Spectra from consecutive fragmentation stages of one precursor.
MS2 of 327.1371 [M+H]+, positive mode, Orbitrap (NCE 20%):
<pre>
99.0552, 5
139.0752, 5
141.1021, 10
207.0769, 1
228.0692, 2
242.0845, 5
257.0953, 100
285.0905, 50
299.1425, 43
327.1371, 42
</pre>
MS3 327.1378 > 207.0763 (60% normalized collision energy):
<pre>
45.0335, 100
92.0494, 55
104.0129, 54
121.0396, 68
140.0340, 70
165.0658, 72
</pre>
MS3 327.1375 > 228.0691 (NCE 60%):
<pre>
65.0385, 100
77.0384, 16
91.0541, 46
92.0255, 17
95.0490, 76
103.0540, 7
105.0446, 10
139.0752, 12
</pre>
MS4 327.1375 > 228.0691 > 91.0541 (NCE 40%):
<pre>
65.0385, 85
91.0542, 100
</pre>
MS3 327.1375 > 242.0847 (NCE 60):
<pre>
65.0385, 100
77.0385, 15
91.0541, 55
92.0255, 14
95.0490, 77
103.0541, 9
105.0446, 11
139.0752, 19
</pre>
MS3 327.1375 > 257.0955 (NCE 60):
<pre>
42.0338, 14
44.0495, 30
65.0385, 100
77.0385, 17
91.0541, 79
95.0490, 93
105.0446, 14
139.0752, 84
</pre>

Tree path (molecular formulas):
C15H23N2O4S+ -(C5H9NO)-> C10H14NO3S+ -(C3H7NO3S)-> C7H7+
C15H23N2O4S+ -(C4H7NO)-> C11H16NO3S+
C15H23N2O4S+ -(C4H6O)-> C11H17N2O3S+
Formula	C15H22N2O4S
Smiles	CCOc1cccc(S(=O)(=O)N2CCN(C(C)C)C(=O)C2)c1
